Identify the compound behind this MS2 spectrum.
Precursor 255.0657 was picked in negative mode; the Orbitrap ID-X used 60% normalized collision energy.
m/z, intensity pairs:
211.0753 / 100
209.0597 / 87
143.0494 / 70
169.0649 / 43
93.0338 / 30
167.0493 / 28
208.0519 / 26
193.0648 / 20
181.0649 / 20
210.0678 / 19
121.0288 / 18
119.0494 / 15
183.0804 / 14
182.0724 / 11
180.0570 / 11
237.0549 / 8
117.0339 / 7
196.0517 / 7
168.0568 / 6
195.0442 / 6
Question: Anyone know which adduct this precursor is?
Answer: [M-H]-
Question: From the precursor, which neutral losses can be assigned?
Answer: CO2 (carbon dioxide) to 211.0753, CH2O2 (formic acid (or H2O + CO)) to 209.0597
Question: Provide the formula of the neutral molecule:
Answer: C15H12O4
Question: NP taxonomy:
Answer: Shikimates and Phenylpropanoids / Coumarins
Question: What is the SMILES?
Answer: O=C1OC(c2ccc(O)cc2)Cc2cccc(O)c21
Question: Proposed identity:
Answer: Hydrangenol
Question: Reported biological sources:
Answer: Hydrangea macrophylla, Hydrangea serrata, Hydrangea febrifuga, Hydrangea chinensis
